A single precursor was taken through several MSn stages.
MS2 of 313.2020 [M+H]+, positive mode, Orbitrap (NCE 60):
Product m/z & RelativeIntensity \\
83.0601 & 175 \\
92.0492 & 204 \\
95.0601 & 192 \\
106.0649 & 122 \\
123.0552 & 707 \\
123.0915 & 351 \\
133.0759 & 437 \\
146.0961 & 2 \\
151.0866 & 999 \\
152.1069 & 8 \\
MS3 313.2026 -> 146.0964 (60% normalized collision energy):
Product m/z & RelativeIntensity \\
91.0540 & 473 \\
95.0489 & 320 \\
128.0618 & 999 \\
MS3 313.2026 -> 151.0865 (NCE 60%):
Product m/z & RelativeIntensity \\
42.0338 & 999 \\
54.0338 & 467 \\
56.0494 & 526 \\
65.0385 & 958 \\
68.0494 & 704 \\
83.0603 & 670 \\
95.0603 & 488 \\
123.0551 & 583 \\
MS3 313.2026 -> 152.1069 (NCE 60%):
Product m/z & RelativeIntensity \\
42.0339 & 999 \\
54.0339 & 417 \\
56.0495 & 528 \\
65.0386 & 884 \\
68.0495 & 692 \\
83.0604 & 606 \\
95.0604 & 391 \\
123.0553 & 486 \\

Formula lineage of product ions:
C18H25N4O+ -(C8H13N3O)-> C10H12N+
C18H25N4O+ -(C10H14N2)-> C8H11N2O+
Q: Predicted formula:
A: C18H24N4O
Q: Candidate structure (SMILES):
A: CC(C)c1nn(C)cc1C(=O)N1CC(N)C(c2ccccc2)C1
